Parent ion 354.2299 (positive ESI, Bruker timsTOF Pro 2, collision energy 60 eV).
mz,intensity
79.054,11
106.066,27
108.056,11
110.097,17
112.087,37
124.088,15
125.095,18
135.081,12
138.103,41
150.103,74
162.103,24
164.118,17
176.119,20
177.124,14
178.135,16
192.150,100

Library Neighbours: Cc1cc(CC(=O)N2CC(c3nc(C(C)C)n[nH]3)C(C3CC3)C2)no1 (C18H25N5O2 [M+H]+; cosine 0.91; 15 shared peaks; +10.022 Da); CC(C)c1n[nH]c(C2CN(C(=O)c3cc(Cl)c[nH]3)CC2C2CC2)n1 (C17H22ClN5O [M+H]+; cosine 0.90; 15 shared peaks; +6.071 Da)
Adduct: [M+H]+
Formula: C20H27N5O
Smiles: CC(C)c1n[nH]c(C2CN(C(=O)c3[nH]ccc3C3CC3)CC2C2CC2)n1
